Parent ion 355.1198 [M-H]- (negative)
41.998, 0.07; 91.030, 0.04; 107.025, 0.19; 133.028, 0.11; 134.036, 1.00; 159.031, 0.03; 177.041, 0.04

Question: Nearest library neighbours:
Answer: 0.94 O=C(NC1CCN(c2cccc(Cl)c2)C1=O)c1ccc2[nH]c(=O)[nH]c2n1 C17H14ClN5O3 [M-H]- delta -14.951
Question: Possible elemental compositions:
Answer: C17H21FO7 (-0.2 ppm), C15H23F3O4S (+0.5 ppm), C21H16N4O2 (-0.7 ppm), C11H22FN4O6P (+2.7 ppm), C20H20O6 (+3.1 ppm); 44 CHNOPSFCl formulas within 5 ppm
Question: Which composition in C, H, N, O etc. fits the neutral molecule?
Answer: C21H16N4O2
Question: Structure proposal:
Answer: O=C(c1ccc2[nH]c(=O)[nH]c2n1)N1Cc2ccccc2-c2ccccc2C1
Question: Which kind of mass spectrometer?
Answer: Orbitrap ID-X
Question: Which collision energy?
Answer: NCE 60
